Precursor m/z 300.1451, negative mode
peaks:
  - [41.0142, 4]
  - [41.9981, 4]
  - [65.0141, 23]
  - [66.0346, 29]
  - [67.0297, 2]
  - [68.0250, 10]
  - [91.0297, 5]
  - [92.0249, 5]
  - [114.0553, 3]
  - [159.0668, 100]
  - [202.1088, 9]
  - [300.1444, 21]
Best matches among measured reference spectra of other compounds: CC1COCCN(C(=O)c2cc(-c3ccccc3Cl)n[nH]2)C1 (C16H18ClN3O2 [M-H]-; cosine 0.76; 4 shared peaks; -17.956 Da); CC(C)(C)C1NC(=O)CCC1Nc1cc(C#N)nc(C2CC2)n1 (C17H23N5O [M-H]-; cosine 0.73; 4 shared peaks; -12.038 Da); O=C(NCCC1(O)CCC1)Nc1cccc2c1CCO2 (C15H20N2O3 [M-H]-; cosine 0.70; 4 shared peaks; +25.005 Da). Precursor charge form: [M-H]-. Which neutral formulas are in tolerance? C12H25F2NO3S (+0.2 ppm), C13H18F3N5 (+3.1 ppm), C15H27NOS2 (-3.4 ppm), C15H19N5O2 (-5.0 ppm); 13 CHNOPSFCl formulas within 5 ppm. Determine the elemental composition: C15H19N5O2. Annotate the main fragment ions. 159.0668 C8H7N4-, 66.0346 C4H4N-, 65.0141 C3HN2-. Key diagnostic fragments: 41.9981 = cyanate. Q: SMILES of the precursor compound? c1(NCCNC(=O)C2CCCO2)cc(-n2cccc2)ncn1. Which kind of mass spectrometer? Orbitrap ID-X, MSn scans merged into one pseudo-MS2. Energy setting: stepped or merged NCE 20/30/40/60.
